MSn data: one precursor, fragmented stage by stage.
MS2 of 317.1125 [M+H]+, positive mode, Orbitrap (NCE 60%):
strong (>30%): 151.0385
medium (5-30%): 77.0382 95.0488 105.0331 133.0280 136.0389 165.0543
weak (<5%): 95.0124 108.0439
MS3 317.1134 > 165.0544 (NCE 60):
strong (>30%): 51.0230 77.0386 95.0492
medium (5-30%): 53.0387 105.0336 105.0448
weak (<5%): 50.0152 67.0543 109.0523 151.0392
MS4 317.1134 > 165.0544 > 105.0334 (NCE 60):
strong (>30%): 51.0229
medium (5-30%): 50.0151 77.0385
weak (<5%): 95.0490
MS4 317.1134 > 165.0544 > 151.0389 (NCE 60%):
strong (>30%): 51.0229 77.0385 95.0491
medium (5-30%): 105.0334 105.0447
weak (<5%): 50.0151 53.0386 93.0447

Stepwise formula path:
C16H17N2O5+ -(C7H8N2O2)-> C9H9O3+ -(C2H4O2)-> C7H5O+
C16H17N2O5+ -(C7H8N2O2)-> C9H9O3+ -(CH2)-> C8H7O3+
Q: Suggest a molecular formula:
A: C16H16N2O5
Q: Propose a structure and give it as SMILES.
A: COc1ccc(C(=O)NCc2ccc(OC)c(C(=O)O)c2)cn1
